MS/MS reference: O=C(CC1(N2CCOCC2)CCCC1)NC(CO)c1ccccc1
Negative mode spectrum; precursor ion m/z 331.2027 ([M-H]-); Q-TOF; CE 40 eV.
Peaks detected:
strong (>30%): 214.1235
medium (5-30%): 104.0477 104.0534
weak (<5%): 84.0442 109.0645 132.0467 196.1124
CCS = 183.7
